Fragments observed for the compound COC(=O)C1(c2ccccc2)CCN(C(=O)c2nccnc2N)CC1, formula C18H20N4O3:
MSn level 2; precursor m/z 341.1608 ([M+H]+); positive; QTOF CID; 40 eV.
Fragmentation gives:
peak_mz	relative abundance %	Annotation
67.030	4
91.055	4	C7H7+
94.041	100	C4H4N3+
96.056	58	C4H6N3+
115.055	8	C9H7+
122.035	66	C5H4N3O+
127.055	6	C10H7+
128.063	42	C10H8+
131.086	4	C10H11+
141.071	3	C11H9+
143.086	49	C11H11+
151.062	47	C6H7N4O+
158.097	56	C11H12N+
160.113	45	C11H14N+
218.118	8	C13H16NO2+
220.134	16	C13H18NO2+
Collision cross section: 187.5
